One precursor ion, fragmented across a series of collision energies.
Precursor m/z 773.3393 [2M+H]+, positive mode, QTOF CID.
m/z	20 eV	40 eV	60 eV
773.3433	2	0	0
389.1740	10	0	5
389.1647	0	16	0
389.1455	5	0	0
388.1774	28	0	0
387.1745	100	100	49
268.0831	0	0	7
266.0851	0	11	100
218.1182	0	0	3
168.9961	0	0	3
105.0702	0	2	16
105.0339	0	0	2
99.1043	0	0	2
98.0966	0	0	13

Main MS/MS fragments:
266.0851 C13H16NO3S+, 105.0702 C8H9+, 98.0966 C6H12N+
Formula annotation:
C21H26N2O3S
Annotated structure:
O=C(NCCc1ccccc1)c1cccc(S(=O)(=O)N2CCCCCC2)c1
